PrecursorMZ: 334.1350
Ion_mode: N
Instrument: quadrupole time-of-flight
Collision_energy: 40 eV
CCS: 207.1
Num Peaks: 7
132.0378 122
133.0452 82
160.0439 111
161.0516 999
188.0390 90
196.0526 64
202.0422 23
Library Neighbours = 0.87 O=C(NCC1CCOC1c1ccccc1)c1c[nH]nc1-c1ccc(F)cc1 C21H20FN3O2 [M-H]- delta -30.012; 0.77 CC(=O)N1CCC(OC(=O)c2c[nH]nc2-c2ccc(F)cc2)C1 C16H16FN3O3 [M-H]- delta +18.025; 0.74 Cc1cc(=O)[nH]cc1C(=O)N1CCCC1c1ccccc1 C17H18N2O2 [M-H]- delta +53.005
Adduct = [M-H]-
Formula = C20H18FN3O
Fragments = 188.0390 C10H5FN2O-, 161.0516 C9H6FN2-, 160.0439 C9H5FN2-
Smiles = O=C(NC1CC1Cc1ccccc1)c1c[nH]nc1-c1ccc(F)cc1
